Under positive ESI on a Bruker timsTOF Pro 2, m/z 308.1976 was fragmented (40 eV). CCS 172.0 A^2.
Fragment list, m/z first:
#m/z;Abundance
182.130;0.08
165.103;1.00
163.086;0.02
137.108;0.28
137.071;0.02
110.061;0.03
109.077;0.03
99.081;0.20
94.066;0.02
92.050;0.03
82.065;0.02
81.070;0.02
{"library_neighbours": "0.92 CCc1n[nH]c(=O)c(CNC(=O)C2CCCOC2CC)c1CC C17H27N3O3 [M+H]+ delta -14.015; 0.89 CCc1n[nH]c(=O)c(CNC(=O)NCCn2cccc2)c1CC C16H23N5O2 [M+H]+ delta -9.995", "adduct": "[M+H]+", "neutral_mass": "307.1896", "candidate_formulas": "C16H25N3O3 (+2.4 ppm), C15H30ClNO3 (-3.6 ppm), C11H26ClN7O (+5.2 ppm); 14 CHNOPSFCl formulas within 10 ppm", "formula": "C16H25N3O3", "precursor_ion": "C16H26N3O3+", "fragments": "165.103 C9H13N2O+, 137.108 C8H13N2+, 99.081 C6H11O+", "smiles": "CCc1n[nH]c(=O)c(CNC(=O)C2CCCOC2C)c1CC", "name": "N-[(5,6-diethyl-3-oxo-2,3-dihydropyridazin-4-yl)methyl]-2-methyloxane-3-carboxamide"}
